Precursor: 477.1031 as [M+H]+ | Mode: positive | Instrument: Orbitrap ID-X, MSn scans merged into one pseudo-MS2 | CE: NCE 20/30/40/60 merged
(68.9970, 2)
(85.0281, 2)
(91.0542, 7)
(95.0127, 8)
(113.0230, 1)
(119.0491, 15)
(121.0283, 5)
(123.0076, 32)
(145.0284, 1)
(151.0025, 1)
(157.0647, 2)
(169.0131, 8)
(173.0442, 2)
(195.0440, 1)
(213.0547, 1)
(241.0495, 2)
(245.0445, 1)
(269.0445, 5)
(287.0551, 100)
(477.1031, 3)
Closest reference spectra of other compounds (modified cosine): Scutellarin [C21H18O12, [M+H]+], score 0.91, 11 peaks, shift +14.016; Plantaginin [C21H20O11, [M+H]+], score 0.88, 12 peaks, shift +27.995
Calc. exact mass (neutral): 476.0955
Formulas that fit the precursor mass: C22H20O12 (+0.7 ppm), C21H22Cl2N6OS (+1.1 ppm), C26H18ClFN2O4 (+4.0 ppm), C21H23F3O5S2 (+4.0 ppm), C22H23Cl2N4O2P (+4.7 ppm); 234 CHNOPSFCl formulas within 5 ppm
So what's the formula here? C22H20O12
Major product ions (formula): 287.0551 C15H11O6+, 169.0131 C7H5O5+, 123.0076 C6H3O3+
Structure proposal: COC(=O)C1OC(Oc2cc3oc(-c4ccc(O)cc4)cc(=O)c3c(O)c2O)C(O)C(O)C1O
Assigned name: Scutellarin methylester
Occurrence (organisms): Scoparia dulcis
